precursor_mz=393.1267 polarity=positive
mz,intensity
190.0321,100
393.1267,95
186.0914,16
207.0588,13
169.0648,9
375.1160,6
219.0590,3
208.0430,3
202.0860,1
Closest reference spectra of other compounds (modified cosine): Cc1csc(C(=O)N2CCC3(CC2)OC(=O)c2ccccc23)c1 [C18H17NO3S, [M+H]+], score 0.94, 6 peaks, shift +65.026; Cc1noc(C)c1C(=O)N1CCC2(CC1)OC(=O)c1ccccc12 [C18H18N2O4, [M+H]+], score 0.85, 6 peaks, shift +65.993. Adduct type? [M+H]+. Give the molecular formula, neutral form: C22H20N2O3S. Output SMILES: CCc1nc2ccc(C(=O)N3CCC4(CC3)OC(=O)c3ccccc34)cc2s1. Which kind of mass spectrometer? Orbitrap ID-X. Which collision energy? NCE 20.
